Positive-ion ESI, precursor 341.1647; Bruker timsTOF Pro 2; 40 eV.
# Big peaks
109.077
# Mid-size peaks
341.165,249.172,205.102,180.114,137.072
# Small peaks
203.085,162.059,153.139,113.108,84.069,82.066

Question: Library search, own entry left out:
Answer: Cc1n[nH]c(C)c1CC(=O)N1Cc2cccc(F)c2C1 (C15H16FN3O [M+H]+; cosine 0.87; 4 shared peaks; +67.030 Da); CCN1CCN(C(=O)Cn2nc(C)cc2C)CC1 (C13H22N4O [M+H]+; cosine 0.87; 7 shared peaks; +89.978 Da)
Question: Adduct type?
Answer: [M+H]+
Question: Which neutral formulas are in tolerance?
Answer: C15H30ClO4P (+1.2 ppm), C15H24N4O3S (+1.5 ppm), C13H21FN8S (-5.8 ppm), C17H25ClN2O3 (+6.0 ppm), C14H27Cl2FN4 (-6.6 ppm); 46 CHNOPSFCl formulas within 10 ppm
Question: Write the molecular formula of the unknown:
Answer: C15H24N4O3S
Question: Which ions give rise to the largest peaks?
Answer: 249.172 C13H21N4O+; 205.102 C8H17N2O2S+; 180.114 C9H14N3O+; 137.072 C7H9N2O+; 109.077 C6H9N2+
Question: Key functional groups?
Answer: amide, sulfone, tertiary amine, piperazine, pyrazole
Question: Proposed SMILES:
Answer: Cc1cc(C)n(CC(=O)N2CCN(C3CCS(=O)(=O)C3)CC2)n1
